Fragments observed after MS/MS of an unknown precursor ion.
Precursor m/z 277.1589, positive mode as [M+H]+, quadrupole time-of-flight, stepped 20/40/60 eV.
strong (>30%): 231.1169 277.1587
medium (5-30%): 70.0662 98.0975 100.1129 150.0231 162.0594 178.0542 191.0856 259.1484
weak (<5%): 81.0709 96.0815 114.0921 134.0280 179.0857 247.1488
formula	C12H24N2O3S
smiles	O=S(=O)(N1CCCCCC1)N1CCCC1CCO
name	2-[1-(azepane-1-sulfonyl)pyrrolidin-2-yl]ethan-1-ol
